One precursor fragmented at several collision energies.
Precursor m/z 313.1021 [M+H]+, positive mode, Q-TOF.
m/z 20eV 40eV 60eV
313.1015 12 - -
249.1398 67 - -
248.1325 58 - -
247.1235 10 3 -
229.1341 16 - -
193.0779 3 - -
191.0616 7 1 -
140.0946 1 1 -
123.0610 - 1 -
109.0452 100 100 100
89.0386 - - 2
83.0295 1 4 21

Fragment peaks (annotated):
109.0452 C7H6F+
What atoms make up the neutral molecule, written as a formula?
C14H17FN2O3S
SMILES:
CC(C)(C)c1nnc(CS(=O)(=O)Cc2ccc(F)cc2)o1
Q: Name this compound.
2-tert-butyl-5-{[(4-fluorophenyl)methanesulfonyl]methyl}-1,3,4-oxadiazole
